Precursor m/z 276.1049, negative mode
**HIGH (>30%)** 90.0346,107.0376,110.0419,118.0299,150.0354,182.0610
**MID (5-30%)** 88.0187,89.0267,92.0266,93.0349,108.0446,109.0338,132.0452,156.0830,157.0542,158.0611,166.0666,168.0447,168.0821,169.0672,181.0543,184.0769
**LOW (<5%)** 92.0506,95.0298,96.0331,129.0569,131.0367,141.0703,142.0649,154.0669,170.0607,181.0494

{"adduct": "[M-H]-", "formula": "C15H16FNO3", "fragments": "184.0769 C12H10NO-; 182.0610 C12H8NO-; 118.0299 C7H4NO-; 110.0419 C6H5FN-; 107.0376 C6H5NO-; 90.0346 C6H4N-; 89.0267 C6H3N-; 88.0187 C6H2N-", "smiles": "O=C(CC1=CCCCC1)Nc1cc(C(=O)O)ccc1F", "name": "3-[2-(cyclohex-1-en-1-yl)acetamido]-4-fluorobenzoic acid", "instrument": "Bruker timsTOF Pro 2", "collision_energy": "60 eV"}
